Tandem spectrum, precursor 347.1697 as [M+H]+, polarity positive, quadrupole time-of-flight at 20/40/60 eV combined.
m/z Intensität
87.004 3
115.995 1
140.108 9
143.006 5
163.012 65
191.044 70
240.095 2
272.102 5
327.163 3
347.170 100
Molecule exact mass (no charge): 346.1617. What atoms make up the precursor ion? C15H22F3N4O2+. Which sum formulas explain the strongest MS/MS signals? 272.102 C12H13F3N3O+; 191.044 C7H6F3N2O+; 163.012 C5H2F3N2O+; 140.108 C8H14NO+. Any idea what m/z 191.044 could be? C7H6F3N2O+. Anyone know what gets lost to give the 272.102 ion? C3H9NO. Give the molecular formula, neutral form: C15H21F3N4O2. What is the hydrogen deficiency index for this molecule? 6. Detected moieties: amide, tertiary amine, piperidine, morpholine, pyrazole, trifluoromethyl. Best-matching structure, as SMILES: CCn1cc(C(=O)N2CCC3OCCN(C)C3C2)c(C(F)(F)F)n1.
